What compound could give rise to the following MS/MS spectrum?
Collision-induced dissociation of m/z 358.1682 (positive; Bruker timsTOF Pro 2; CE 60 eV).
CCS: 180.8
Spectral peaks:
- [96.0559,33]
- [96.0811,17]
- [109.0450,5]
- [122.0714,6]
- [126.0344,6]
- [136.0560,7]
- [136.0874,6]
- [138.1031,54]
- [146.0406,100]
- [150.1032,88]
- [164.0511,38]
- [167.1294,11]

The [M+H]+ assignment implies a neutral mass of 358.1682 - 1.0073 = 357.1609 Da.
Mass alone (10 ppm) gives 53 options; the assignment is C18H20FN5O2, error +2.3 ppm, RDBE 11.
Can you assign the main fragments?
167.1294 C8H15N4+, loss of C10H6FNO2
164.0511 C9H7FNO+, loss of C9H14N4O
146.0406 C9H5FN+, loss of C9H16N4O2
138.1031 C7H12N3+, loss of C11H9FN2O2
136.0560 C8H7FN+, loss of C10H14N4O2
122.0714 C6H8N3+, loss of C12H13FN2O2
96.0559 C4H6N3+, loss of C14H15FN2O2
Fragment-to-structure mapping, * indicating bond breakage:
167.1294 *NCc1nnc2n1CCCCC2
164.0511 *C1CC(=O)Nc2cc(F)ccc21
138.1031 *c1nnc2n1CCCCC2
Our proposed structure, O=C1CC(C(=O)NCc2nnc3n2CCCCC3)c2ccc(F)cc2N1, matches the formula C18H20FN5O2.
